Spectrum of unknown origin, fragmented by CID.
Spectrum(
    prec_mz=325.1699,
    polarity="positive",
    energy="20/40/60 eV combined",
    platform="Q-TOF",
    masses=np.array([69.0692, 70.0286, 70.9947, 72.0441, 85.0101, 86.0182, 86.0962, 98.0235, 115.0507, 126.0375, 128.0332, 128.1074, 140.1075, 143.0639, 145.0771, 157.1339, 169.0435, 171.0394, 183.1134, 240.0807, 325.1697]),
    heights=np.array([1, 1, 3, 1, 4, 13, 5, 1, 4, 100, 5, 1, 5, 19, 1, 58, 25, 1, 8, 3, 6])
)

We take [M+H]+, so the intact neutral weighs 325.1699 - 1.0073 = 324.1626 Da.
For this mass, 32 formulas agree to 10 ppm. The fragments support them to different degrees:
C12H25FN4O3S -1.6 ppm, 77%
C15H24N4O2S +1.9 ppm, 88%
C13H29N2O3PS -3.2 ppm, 76%
Since C15H24N4O2S explains more fragment intensity than any rival, it was chosen (+1.9 ppm, RDBE 6).
Key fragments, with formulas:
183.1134 C9H15N2O2+, loss of C6H10N2S
169.0435 C7H9N2OS+, loss of C8H16N2O
157.1339 C8H17N2O+, loss of C7H8N2OS
143.0639 C6H11N2S+, loss of C9H14N2O2
126.0375 C6H8NS+, loss of C9H17N3O2
Parts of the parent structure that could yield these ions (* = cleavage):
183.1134 *C(=O)NCCC(=O)NC1CCCC1
169.0435 *C(=O)NCc1nc(C)c(C)s1
157.1339 *NCCC(=O)NC1CCCC1
143.0639 *NCc1nc(C)c(C)s1
Formula C15H24N4O2S - structure Cc1nc(CNC(=O)NCCC(=O)NC2CCCC2)sc1C.
